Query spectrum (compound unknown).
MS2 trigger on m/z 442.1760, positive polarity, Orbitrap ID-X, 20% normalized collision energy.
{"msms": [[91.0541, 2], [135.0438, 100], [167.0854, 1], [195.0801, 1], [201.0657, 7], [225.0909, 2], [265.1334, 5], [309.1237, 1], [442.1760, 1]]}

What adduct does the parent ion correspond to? [M+H]+
What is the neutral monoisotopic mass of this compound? 441.1689
Looking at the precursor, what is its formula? C26H24N3O4+
Identify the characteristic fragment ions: 135.0438 = methylenedioxybenzyl or methoxybenzoyl, 91.0541 = benzyl/tropylium
What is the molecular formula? C26H23N3O4
Number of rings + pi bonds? 17
Which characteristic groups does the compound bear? amide, benzene ring, pyrazole
Structure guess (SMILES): O(Cc1ccccc1)c1nn(Cc2ccccc2)cc1C(=O)NCc1ccc2c(c1)OCO2
